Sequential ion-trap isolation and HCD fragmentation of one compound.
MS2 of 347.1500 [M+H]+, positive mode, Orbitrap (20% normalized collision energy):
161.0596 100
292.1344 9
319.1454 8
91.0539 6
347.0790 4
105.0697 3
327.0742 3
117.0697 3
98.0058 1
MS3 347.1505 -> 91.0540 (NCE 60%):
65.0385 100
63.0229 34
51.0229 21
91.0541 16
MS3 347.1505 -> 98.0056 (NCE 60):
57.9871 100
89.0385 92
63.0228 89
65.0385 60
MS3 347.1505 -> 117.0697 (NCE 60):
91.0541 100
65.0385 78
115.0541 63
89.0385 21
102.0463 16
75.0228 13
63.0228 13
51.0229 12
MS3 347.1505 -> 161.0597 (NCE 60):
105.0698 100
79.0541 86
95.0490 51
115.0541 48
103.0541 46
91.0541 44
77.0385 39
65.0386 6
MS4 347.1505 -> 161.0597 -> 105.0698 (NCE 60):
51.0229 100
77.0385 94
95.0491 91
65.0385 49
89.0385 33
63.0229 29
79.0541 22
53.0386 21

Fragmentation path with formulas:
C20H19N4O2+ -(C13H12N4O2)-> C7H7+
C20H19N4O2+ -(C11H10N4O2)-> C9H9+
C20H19N4O2+ -(C10H10N4)-> C10H9O2+ -(C2O2)-> C8H9+
1. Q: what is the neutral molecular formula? C20H18N4O2
2. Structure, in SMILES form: c12cc(C)ccc1c(Cn1nnnc1CCc1ccccc1)cc(=O)o2
